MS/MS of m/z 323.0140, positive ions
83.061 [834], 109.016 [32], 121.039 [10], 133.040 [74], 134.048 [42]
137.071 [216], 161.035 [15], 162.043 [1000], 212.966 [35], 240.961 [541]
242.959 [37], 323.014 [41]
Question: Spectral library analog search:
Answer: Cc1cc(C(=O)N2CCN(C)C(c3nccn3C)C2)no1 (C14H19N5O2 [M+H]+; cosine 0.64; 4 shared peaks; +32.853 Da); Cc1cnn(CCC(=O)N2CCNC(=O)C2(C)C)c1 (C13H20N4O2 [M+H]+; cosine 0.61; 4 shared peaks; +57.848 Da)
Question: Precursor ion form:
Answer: [M+H]+
Question: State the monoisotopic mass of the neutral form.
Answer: 322.0065
Question: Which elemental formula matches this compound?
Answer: C12H11BrN4O2
Question: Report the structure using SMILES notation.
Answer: n1oc(CCn2cc(C)cn2)nc1-c1ccc(Br)o1
Question: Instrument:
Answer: Bruker timsTOF Pro 2
Question: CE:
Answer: 20 eV
Question: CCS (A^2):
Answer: 163.9
